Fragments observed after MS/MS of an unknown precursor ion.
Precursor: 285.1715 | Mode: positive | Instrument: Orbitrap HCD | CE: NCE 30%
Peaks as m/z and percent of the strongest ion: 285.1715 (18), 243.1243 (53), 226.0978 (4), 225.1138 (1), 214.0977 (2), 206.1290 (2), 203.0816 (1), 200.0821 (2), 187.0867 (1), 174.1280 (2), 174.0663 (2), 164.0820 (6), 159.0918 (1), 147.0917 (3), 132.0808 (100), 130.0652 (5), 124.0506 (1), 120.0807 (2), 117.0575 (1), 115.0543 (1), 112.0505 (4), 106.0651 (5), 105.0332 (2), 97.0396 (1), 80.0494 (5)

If [M+H]+ is correct, the neutral compound is 285.1715 - 1.0073 = 284.1642 Da.
How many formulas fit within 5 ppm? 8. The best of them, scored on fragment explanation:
C8H22ClFN8 +0.8 ppm, 82%
C16H20N4O +1.8 ppm, 99%
C13H21FN4O2 -2.2 ppm, 64%
m/z 97.0396 unexplained by C8H22ClFN8; explained by C16H20N4O as C4H5N2O+.
Note: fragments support C16H20N4O best. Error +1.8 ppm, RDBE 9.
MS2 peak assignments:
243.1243 C13H15N4O+, loss of propene (C3H6)
226.0978 C13H12N3O+, loss of C3H9N
164.0820 C8H10N3O+, loss of C8H11N
147.0917 C9H11N2+, loss of C7H10N2O
132.0808 C9H10N+, loss of C7H11N3O
130.0652 C9H8N+, loss of C7H13N3O
106.0651 C7H8N+, loss of C9H13N3O
80.0494 C5H6N+, loss of C11H15N3O
Best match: CC(C)Oc1nccnc1N1CCCC1c1cccnc1 [C16H20N4O]
